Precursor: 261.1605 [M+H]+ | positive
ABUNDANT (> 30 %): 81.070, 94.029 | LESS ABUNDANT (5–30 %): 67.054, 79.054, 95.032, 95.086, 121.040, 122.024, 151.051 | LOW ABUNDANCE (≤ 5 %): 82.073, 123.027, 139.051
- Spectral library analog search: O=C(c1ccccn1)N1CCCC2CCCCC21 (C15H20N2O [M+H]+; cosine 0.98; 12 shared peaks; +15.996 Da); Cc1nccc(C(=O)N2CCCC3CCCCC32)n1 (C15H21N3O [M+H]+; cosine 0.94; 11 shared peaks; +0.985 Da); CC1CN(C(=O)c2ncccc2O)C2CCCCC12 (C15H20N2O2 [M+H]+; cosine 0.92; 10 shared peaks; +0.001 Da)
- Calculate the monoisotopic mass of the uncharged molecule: 260.1525
- Possible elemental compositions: C15H20N2O2 (+2.9 ppm), C13H25O3P (-3.5 ppm), C8H17FN8O (+8.8 ppm); 8 CHNOPSFCl formulas within 10 ppm
- Molecular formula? C15H20N2O2
- Deduce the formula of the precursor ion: C15H21N2O2+
- Annotate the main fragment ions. 151.051 C7H7N2O2+, 122.024 C6H4NO2+, 121.040 C6H5N2O+, 95.086 C7H11+, 94.029 C5H4NO+, 81.070 C6H9+, 79.054 C6H7+, 67.054 C5H7+
- Structure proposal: O=C(c1cc(O)ccn1)N1CCCC1C1CCCC1
- Instrument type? Bruker timsTOF Pro 2
- Collision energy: 40 eV
- CCS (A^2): 165.2
